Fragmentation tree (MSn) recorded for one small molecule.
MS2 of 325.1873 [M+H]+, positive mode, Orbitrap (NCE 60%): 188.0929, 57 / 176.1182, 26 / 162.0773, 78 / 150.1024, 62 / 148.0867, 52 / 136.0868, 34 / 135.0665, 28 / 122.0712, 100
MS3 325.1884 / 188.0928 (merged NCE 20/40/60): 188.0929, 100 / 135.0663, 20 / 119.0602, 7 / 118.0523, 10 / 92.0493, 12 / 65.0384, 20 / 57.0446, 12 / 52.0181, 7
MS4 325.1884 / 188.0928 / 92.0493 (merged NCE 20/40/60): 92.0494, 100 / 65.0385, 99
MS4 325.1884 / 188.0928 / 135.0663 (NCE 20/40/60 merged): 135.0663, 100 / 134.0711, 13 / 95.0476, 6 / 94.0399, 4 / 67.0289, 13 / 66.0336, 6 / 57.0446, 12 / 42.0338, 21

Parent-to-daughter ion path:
C16H21N8+, minus C7H11N3 gives C9H10N5+, minus C3H3N gives C6H7N4+
formula	C16H20N8
smiles	Cc1ccnc(N2CCCN(c3ccc4nnc(C)n4n3)CC2)n1
